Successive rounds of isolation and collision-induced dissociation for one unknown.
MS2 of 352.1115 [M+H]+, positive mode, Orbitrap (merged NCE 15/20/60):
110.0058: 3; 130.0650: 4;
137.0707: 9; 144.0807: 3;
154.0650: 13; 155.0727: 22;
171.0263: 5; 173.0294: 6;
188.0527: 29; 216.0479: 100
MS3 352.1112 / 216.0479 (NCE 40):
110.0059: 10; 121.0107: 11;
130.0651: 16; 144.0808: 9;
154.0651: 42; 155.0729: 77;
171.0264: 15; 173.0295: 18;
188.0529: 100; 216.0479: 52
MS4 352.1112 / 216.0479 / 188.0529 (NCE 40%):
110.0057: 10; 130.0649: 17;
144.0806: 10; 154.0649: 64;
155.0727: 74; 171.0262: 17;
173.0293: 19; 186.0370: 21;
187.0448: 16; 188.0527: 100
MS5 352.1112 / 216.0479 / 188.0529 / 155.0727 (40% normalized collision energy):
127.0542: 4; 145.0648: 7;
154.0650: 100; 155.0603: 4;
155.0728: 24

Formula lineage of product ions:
C19H18N3O2S+, minus C7H8N2O gives C12H10NOS+, minus CO gives C11H10NS+, minus HS gives C11H9N+
- So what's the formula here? C19H17N3O2S
- Assigned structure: NC(=O)c1cccc(NC(=O)c2c(-n3cccc3)sc3c2CCC3)c1
